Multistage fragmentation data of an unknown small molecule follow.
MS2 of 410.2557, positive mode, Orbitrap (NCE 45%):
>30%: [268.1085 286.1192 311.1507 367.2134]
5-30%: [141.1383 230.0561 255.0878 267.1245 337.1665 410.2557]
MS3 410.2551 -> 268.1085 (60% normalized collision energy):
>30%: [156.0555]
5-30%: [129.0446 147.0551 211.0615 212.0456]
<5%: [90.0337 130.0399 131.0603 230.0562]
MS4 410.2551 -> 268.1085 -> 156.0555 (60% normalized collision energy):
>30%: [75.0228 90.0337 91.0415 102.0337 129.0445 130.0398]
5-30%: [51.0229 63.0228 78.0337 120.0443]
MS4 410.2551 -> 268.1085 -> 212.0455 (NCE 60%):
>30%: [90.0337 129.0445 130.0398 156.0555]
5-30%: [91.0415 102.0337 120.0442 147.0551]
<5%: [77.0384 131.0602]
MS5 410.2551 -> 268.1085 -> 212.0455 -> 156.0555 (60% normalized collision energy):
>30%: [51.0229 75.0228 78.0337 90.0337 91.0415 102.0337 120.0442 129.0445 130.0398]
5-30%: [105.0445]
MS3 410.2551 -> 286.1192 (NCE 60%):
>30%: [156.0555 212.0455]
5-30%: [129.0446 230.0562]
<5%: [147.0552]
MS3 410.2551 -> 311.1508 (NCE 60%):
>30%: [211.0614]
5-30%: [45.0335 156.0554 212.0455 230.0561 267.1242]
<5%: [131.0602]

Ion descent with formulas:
C23H32N5O2+ -(C8H18N2)-> C15H14N3O2+ -(C6H8O2)-> C9H6N3+
C23H32N5O2+ -(C8H18N2)-> C15H14N3O2+ -(C4H8)-> C11H6N3O2+ -(C2O2)-> C9H6N3+
C23H32N5O2+ -(C5H18NO2)-> C18H14N4+
C23H32N5O2+ -(C6H13N)-> C17H19N4O2+
1. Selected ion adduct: [M+H]+
2. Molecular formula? C23H31N5O2
3. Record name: 5-(2-METHYLPROPYL)-2-[4-(2-METHYLPROPYL)PIPERAZINE-1-CARBONYL]-4H,5H-PYRAZOLO[1,5-A]QUINOXALIN-4-ONE
4. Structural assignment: C(C)(C)Cn1c(=O)c2cc(C(=O)N3CCN(CC(C)C)CC3)nn2c2ccccc21
